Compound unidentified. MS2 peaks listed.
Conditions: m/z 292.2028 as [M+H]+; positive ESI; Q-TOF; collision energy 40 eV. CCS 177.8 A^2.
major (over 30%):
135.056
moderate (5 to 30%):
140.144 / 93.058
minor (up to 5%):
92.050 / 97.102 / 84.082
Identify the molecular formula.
C16H25N3O2
What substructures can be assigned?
alcohol, urea, pyridine, piperidine
So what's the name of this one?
4-tert-butyl-3-hydroxy-N-[(pyridin-3-yl)methyl]piperidine-1-carboxamide
What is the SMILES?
CC(C)(C)C1CCN(C(=O)NCc2cccnc2)CC1O
